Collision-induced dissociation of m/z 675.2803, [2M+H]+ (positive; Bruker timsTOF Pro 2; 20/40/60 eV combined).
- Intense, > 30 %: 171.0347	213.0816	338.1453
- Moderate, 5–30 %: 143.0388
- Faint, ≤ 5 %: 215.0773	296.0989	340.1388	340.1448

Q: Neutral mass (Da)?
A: 337.1373
Q: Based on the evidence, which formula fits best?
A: C15H20FN5OS
Q: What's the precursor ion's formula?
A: C30H41F2N10O2S2+
Q: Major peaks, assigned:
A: 143.0388 C4H7N4S+
Q: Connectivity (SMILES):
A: c1(C)ccc(NC(=O)C(C)Sc2nnc(N)n2C(C)C)cc1F
